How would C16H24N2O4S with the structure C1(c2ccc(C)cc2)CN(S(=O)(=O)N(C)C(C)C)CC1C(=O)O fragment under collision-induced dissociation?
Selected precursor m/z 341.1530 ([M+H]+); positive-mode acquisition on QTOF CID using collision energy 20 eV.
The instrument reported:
MAJOR: [281.0959 [C13H17N2O3S+]]
MODERATE: [131.0860 [C10H11+],188.1074 [C12H14NO+],222.0587 [C11H12NO2S+],299.1064 [C13H19N2O4S+],341.1533 [C16H25N2O4S+]]
MINOR: [159.0808 [C11H11O+],323.1424 [C16H23N2O3S+]]
CCS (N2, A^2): 177.0
